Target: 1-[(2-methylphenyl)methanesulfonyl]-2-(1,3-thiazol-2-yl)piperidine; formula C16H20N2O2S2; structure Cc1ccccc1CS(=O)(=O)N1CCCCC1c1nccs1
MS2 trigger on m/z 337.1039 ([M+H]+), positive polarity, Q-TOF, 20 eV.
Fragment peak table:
DOMINANT [30-100%]: 105.0705 [C8H9+], 188.1443, 190.0697 [C11H12NS+] | INTERMEDIATE [5-30%]: 167.0647 [C8H11N2S+], 215.0320 [C8H11N2OS2+] | MINOR [0-5%]: 197.0215 [C8H9N2S2+], 273.1434, 337.1051 [C16H21N2O2S2+]
